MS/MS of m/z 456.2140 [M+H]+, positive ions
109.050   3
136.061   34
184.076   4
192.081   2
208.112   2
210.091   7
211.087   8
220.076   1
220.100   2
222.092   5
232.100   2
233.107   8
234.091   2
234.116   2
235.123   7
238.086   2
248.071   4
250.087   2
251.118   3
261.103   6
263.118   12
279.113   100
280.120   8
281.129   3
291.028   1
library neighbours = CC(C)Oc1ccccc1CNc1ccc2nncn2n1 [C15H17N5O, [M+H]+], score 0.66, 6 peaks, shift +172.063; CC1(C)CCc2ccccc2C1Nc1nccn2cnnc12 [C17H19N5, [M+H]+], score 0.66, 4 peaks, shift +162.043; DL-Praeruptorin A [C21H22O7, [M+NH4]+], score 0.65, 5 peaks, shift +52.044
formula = C25H25N7O2
smiles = CC(Nc1ncnc(N)c1C#N)c1cc2cccc(-c3ccc(=O)n(C)c3)c2c(=O)n1C(C)C
instrument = Orbitrap ID-X
collision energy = NCE 60
